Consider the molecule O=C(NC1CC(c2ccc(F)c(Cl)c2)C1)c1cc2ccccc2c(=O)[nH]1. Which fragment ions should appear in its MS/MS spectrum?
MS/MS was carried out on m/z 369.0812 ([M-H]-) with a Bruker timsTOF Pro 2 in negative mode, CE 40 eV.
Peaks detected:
- x 144.046 | y 1.00
- x 213.067 | y 0.09
Ion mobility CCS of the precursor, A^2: 197.1
